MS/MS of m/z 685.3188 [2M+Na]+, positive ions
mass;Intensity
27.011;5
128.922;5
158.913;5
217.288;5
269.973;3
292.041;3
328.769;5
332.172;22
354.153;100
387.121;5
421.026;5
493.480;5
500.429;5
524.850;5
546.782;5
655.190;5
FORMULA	C16H21N5O3
PRECURSOR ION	C32H42N10NaO6+
SMILES	c1(CC)nnc(C23CCCC2CN(C(=O)c2c[nH]c(=O)n2C)C3)o1
INSTRUMENT	Bruker timsTOF Pro 2
COLLISION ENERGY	20 eV
CCS	228.6
